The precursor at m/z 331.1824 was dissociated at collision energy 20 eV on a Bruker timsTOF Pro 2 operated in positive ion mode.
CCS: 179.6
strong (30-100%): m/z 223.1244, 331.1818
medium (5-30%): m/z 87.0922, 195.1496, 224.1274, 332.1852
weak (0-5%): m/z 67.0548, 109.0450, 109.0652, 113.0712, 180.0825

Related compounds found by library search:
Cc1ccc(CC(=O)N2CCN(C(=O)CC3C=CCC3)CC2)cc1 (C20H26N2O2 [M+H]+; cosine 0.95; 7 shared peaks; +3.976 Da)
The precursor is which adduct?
[M+H]+
Candidate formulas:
C21H27ClO (+0.2 ppm), C11H25ClF2N6O (+1.5 ppm), C19H23FN2O2 (+2.3 ppm), C12H20F2N8O (+7.0 ppm), C24H23F (-9.9 ppm); 40 CHNOPSFCl formulas within 10 ppm
MolecularFormula:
C19H23FN2O2
Compound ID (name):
2-(cyclopent-2-en-1-yl)-1-{4-[2-(2-fluorophenyl)acetyl]piperazin-1-yl}ethan-1-one
Write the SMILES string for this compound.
O=C(Cc1ccccc1F)N1CCN(C(=O)CC2C=CCC2)CC1
